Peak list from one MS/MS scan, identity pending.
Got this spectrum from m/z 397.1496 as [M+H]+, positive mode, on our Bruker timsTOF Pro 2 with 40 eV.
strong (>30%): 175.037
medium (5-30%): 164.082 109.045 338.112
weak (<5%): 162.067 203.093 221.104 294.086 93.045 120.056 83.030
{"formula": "C18H19F3N4O3", "smiles": "CN(Cc1cccc(OC(F)(F)F)c1)C(=O)c1ccnc(N2CCOCC2)n1"}
